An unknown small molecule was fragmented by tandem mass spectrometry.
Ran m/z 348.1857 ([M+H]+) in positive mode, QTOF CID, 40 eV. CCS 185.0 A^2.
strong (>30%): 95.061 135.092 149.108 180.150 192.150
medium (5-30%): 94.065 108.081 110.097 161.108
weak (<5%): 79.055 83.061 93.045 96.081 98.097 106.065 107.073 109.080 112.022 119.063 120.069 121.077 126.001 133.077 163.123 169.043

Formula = C17H25N5OS
Groups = tertiary amine, urea, piperidine, thiophene, pyrazole
Smiles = CN(CC1CCCN(C)C1c1cnn(C)c1)C(=O)Nc1ccsc1
Name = 1-methyl-1-{[(2R,3S)-1-methyl-2-(1-methyl-1H-pyrazol-4-yl)piperidin-3-yl]methyl}-3-(thiophen-3-yl)urea
